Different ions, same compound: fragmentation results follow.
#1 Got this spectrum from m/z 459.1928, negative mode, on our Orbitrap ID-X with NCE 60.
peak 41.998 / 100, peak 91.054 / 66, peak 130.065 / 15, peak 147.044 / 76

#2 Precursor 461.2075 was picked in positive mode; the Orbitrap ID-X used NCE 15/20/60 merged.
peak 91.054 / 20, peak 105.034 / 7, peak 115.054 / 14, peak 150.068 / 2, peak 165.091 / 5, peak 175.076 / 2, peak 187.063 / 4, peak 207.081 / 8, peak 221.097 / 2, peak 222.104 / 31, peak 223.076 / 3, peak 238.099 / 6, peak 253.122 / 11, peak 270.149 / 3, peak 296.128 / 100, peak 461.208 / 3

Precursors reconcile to 460.2001 from 459.1928 as [M-H]-; 460.2002 from 461.2075 as [M+H]+.
Question: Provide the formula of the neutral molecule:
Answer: C27H28N2O5
Question: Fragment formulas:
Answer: from the [M-H]- precursor, 41.998 CNO-
Question: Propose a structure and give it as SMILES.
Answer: COc1cc2c(cc1OC)C(c1ccccc1)N(C(=O)NC(Cc1ccccc1)C(=O)O)CC2
